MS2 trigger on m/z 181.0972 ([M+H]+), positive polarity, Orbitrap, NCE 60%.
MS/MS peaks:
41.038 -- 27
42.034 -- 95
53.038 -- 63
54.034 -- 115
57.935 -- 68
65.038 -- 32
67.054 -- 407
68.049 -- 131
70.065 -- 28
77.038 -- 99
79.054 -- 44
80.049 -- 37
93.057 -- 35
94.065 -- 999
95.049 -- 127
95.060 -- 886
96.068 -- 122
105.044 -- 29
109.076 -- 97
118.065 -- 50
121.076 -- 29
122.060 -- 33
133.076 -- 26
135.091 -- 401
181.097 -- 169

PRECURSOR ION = C9H13N2O2+
FRAGMENTS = 135.091 C8H11N2+; 118.065 C8H8N+; 109.076 C6H9N2+; 96.068 C5H8N2+; 95.060 C5H7N2+; 94.065 C6H8N+; 67.054 C5H7+; 53.038 C4H5+
FORMULA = C9H12N2O2
SMILES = Cc1ncc2n1CCC(C(=O)O)C2
